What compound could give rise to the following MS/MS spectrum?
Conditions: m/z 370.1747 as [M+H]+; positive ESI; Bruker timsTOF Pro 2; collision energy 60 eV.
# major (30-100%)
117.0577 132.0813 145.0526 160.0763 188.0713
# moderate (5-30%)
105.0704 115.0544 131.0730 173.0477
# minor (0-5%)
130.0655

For [M+H]+ the neutral molecule weighs 370.1747 - 1.0073 = 369.1674.
Taking C18H22F3N3O2 from the 64 candidates at 10 ppm (+2.7 ppm error, RDBE 8).
The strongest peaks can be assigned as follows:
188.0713 C11H10NO2+, loss of C7H13F3N2
173.0477 C10H7NO2+, loss of C8H16F3N2
145.0526 C9H7NO+, loss of C9H16F3N2O
132.0813 C9H10N+, loss of C9H13F3N2O2
131.0730 C9H9N+, loss of C9H14F3N2O2
117.0577 C8H7N+, loss of C10H16F3N2O2
115.0544 C9H7+, loss of C9H16F3N3O2
Structural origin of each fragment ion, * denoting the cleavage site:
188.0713 *C(=O)c1ccc2c(c1)NC(=O)C2(C)C
Everything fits CC1(C)C(=O)Nc2cc(C(=O)NCC3CCN(CC(F)(F)F)C3)ccc21, a C18H22F3N3O2 molecule.
